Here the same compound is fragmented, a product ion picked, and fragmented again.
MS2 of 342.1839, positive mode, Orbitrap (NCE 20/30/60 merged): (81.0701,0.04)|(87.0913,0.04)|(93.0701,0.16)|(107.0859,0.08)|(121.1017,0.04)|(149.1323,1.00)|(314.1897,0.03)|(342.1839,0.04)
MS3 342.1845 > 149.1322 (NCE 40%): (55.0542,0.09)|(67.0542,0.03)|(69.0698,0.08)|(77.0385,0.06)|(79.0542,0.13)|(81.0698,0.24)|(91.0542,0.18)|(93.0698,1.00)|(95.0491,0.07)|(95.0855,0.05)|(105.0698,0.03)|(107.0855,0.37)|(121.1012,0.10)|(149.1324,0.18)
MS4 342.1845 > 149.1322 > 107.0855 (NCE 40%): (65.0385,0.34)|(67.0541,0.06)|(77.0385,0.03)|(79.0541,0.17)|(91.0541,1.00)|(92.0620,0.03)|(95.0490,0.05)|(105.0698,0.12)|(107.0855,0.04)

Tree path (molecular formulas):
C16H28N3O3S+ -(C5H11N3O3S)-> C11H17+ -(C3H6)-> C8H11+
- What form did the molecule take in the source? [M+H]+
- Elemental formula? C16H27N3O3S
- Elucidated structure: CC12CC3CC(C1)CC(C(=O)N1CCN(S(N)(=O)=O)CC1)(C3)C2
